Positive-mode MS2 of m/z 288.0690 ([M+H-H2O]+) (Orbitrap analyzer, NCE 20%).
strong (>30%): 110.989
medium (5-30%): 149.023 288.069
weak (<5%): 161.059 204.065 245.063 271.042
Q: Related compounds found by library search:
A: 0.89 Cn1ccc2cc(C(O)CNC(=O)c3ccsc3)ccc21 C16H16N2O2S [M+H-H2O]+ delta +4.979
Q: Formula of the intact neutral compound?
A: C15H15NO4S
Q: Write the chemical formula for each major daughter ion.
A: 149.023 C8H5O3+, 110.989 C5H3OS+
Q: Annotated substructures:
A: amide, alcohol, benzene ring, thiophene
Q: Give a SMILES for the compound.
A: CC(O)(CNC(=O)c1cccs1)c1ccc2c(c1)OCO2
